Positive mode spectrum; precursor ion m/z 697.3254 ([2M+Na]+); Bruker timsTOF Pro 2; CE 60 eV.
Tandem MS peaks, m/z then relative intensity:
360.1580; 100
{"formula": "C21H23NO3", "fragments": "360.1580 C21H23NNaO3+"}
